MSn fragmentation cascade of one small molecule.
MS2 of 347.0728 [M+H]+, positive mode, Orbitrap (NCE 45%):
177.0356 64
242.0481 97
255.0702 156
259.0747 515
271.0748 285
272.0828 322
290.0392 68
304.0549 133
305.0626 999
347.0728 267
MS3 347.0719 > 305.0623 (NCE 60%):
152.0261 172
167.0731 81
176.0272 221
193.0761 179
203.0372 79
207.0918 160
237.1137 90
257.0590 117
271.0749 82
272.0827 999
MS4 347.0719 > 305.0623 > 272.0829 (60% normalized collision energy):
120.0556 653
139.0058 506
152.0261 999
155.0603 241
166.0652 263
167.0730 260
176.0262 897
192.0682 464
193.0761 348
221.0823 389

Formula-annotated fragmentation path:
C16H16ClN4OS+ -(C2H2O)-> C14H14ClN4S+ -(HS)-> C14H13ClN4+
{"formula": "C16H15ClN4OS", "smiles": "CC(=O)CSc1nnc(C)c2c(C)n(-c3ccccc3Cl)nc12"}
